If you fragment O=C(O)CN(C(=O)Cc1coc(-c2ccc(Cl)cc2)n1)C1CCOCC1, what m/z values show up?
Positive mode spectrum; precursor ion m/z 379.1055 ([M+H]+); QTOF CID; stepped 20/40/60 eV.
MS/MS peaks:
(379.1065, 936);(361.0955, 176);(333.1010, 130);(307.0489, 135);(295.0493, 435);(249.0436, 98);(238.0276, 245);(232.0167, 59);(220.0170, 422);(206.0379, 109);(192.0223, 417);(164.0272, 299);(160.0979, 376);(137.0163, 999);(114.0923, 225);(102.0474, 124);(101.0397, 50);(88.0405, 92);(85.0659, 51)
